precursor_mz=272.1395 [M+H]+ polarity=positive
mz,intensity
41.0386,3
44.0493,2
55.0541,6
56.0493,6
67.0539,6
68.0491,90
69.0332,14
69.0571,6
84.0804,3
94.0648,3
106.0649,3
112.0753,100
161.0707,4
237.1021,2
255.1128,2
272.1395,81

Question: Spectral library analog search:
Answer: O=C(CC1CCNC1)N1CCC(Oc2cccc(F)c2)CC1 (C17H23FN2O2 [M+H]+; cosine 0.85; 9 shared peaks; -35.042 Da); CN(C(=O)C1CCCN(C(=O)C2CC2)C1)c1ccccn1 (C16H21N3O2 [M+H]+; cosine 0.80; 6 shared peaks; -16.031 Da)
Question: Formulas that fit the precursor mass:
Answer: C7H19ClFN7O (-0.5 ppm), C15H17N3O2 (+0.5 ppm), C10H20F3N3S (-2.9 ppm); 9 CHNOPSFCl formulas within 5 ppm
Question: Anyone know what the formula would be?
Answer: C15H17N3O2
Question: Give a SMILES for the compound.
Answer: O=C(CC1CCNC1)Nc1cccc(-c2cnco2)c1
Question: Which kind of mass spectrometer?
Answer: Orbitrap ID-X, MSn scans merged into one pseudo-MS2
Question: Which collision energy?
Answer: stepped or merged NCE 20/30/40/60
